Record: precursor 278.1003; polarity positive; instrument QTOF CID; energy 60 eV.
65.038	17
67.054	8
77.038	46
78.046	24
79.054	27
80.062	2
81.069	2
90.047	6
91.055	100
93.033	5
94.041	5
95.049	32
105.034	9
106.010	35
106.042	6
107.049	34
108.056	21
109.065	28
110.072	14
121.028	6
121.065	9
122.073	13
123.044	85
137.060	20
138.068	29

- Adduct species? [M+H]+
- Mass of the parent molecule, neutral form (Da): 277.0926
- Formula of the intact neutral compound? C12H14F3NO3
- Substructure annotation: amide; methoxy; benzene ring; trifluoromethyl
- SMILES: COc1cc(C(=O)NCC(F)(F)F)cc(OC)c1C
